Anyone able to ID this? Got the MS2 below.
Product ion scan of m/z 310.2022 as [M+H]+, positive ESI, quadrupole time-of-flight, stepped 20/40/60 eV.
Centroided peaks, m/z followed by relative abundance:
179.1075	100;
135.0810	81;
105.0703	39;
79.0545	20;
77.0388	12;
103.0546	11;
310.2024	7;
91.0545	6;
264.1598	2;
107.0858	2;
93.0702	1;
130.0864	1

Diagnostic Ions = 91.0545 = benzyl/tropylium; 77.0388 = phenyl
Formula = C17H27NO4
Rdbe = 5
Smiles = CCOCc1cc(CN2CC(OC)CC2CO)ccc1OC
